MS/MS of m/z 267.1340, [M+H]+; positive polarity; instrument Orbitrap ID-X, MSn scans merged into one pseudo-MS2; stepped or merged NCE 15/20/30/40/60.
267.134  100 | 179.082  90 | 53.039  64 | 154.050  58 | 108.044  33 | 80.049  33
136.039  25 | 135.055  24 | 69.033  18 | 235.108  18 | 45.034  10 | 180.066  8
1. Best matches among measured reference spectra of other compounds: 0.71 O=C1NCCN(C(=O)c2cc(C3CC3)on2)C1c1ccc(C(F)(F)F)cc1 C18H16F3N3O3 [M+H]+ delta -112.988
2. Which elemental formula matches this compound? C13H18N2O4
3. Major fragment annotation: 179.082 C9H11N2O2+; 136.039 C7H6NO2+; 108.044 C6H6NO+; 80.049 C5H6N+; 53.039 C4H5+
4. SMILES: COCC1CN(C(=O)c2ncoc2C2CC2)CCO1
5. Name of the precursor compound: 4-(5-cyclopropyl-1,3-oxazole-4-carbonyl)-2-(methoxymethyl)morpholine
